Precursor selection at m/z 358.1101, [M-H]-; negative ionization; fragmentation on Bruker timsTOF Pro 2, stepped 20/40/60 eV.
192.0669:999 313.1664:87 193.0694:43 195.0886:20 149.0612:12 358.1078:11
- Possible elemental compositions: C19H18FNO5 (+1.3 ppm), C20H14FN5O (-2.4 ppm), C14H28Cl2NO3P (-2.8 ppm), C9H19ClF5N5O2 (+7.3 ppm), C16H26NO2PS2 (+8.7 ppm); 88 CHNOPSFCl formulas within 10 ppm
- Which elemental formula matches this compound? C19H18FNO5
- MS2 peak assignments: 192.0669 C10H10NO3-
- Resolved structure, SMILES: O=C(NCC(C(=O)O)c1ccc(F)cc1)c1cccc2c1OCCCO2
- Compound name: 3-[(3,4-dihydro-2H-1,5-benzodioxepin-6-yl)formamido]-2-(4-fluorophenyl)propanoic acid
